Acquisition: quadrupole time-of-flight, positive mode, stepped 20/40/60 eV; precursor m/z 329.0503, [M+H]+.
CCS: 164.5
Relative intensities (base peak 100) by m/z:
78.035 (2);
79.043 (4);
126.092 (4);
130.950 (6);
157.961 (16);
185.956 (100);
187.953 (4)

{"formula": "C13H17BrN2O3", "smiles": "CC(CN(C(=O)c1cc(Br)cn1C)C1CC1)C(=O)O"}
